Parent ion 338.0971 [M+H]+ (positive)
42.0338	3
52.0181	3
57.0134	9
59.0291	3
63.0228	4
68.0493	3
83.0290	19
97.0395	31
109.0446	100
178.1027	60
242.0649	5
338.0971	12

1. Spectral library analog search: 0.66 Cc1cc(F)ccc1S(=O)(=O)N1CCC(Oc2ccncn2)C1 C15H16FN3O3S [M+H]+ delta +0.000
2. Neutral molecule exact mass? 337.0896
3. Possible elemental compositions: C15H16FN3O3S (+0.5 ppm), C10H23Cl2FN3O2P (+2.7 ppm), C10H16F5N3O2S (+4.4 ppm), C10H11N9O5 (+4.5 ppm); 42 CHNOPSFCl formulas within 5 ppm
4. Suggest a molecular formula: C15H16FN3O3S
5. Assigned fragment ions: 242.0649 C11H13FNO2S+, 109.0446 C7H6F+, 97.0395 C4H5N2O+
6. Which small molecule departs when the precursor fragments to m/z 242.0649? C4H4N2O
7. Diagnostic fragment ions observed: 109.0446 = fluorobenzyl
8. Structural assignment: O=S(=O)(Cc1cccc(F)c1)N1CCC(Oc2cccnn2)C1
9. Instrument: Orbitrap ID-X, MSn scans merged into one pseudo-MS2
10. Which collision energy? merged NCE 15/20/30/40/60
